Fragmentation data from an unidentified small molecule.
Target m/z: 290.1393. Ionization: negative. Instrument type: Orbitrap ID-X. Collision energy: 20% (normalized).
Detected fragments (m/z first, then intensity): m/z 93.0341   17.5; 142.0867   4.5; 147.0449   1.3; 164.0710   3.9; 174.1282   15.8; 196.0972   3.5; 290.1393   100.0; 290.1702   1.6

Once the [M-H]- adduct is accounted for, M = 290.1393 + 1.0073 = 291.1466 Da.
With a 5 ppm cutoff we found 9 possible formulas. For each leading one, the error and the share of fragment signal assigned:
C14H23F2NOS -0.9 ppm, 79%
C16H21NO4 -1.7 ppm, 100%
C10H22N5O3P +1.9 ppm, 97%
C9H18FN7O3 +3.6 ppm, 97%
C9H21N7O2S -4.0 ppm, 56%
Preferred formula C16H21NO4 -- -1.7 ppm, RDBE 7, strongest fragment support.
What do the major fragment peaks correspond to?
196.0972 C10H14NO3-, loss of C6H6O
174.1282 C12H16N-, loss of C4H4O4
164.0710 C9H10NO2-, loss of C7H10O2
142.0867 C7H12NO2-, loss of C9H8O2
93.0341 C6H5O-, loss of C10H15NO3
Fragment-to-structure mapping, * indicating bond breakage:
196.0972 *C(C)C(=O)N1CCC(CC(=O)O)CC1
164.0710 *N(*)C(=O)C(C)Oc1ccccc1
142.0867 *N1CCC(CC(=O)O)CC1
93.0341 *Oc1ccccc1
The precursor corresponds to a C16H21NO4 species with structure N1(C(=O)C(C)Oc2ccccc2)CCC(CC(=O)O)CC1.
